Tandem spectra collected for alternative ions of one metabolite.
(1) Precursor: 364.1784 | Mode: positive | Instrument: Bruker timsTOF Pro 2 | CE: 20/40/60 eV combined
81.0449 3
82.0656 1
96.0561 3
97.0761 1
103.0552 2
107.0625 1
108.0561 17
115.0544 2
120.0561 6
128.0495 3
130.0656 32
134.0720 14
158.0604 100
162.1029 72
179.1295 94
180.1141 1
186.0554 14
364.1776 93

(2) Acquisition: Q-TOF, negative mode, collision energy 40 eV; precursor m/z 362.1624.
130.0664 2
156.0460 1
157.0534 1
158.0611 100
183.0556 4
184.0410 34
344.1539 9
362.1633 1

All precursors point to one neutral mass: 363.1711 from 364.1784 as [M+H]+; 363.1697 from 362.1624 as [M-H]-.
{"formula": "C20H21N5O2", "fragments": "from the [M+H]+ precursor, 179.1295 C9H15N4+, 162.1029 C9H12N3+, 158.0604 C10H8NO+, 130.0656 C9H8N+, 108.0561 C5H6N3+", "smiles": "n1cccc(N2CCCC(NC(=O)Cc3cc4ccccc4[nH]c3=O)C2)n1"}
